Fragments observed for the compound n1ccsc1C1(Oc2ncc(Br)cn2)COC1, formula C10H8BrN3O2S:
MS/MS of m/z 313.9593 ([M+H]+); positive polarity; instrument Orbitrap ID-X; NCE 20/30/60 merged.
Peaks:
strong (>30%): 140.0166
medium (5-30%): 58.9948 112.0215 124.0216 174.9504 295.9494 313.9599
weak (<5%): 110.0058
